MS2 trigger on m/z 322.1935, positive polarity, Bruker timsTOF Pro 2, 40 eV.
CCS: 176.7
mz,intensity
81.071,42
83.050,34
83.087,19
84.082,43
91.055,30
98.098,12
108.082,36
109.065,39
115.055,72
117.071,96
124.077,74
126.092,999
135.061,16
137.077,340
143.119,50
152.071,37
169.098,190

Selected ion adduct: [M+H]+. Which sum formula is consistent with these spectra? C17H24FN3O2. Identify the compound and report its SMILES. C(C)(NC(=O)N1CCCC(CC(N)=O)C1)c1ccc(C)c(F)c1. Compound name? 3-(carbamoylmethyl)-N-[1-(3-fluoro-4-methylphenyl)ethyl]piperidine-1-carboxamide.
